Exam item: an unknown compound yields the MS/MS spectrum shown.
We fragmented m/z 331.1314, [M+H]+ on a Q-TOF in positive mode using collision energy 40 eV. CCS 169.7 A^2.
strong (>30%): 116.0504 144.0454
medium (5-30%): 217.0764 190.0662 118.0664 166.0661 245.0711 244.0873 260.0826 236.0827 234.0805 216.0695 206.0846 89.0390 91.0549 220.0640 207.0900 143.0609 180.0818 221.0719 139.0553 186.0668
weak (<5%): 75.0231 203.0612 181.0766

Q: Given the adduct [M+H]+, what is the neutral mass? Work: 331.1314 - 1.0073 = 330.1241 Da.
The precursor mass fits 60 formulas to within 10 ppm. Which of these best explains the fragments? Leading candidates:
C15H15FN6O2 +0.2 ppm, 91%
C16H19N4O2P -1.3 ppm, 86%
C18H14N6O +3.7 ppm, 98%
C10H18N8O3S +5.7 ppm, 100%
Fragment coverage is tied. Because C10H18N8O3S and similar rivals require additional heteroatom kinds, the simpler C18H14N6O is chosen (+3.7 ppm; RDBE 15).
Consistent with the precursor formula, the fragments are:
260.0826 C16H10N3O+, loss of C2H5N3
245.0711 C16H9N2O+, loss of C2H6N4
244.0873 C16H10N3+, loss of C2H5N3O
186.0668 C10H8N3O+, loss of C8H7N3
180.0818 C13H10N+, loss of C5H5N5O
166.0661 C12H8N+, loss of C6H7N5O
143.0609 C9H7N2+, loss of C9H8N4O
89.0390 C7H5+, loss of C11H10N6O
75.0231 C6H3+, loss of C12H12N6O
Assigned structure O=C(Nc1cccc(-n2cccn2)c1)c1cccc(-n2ccnn2)c1; molecular formula C18H14N6O.
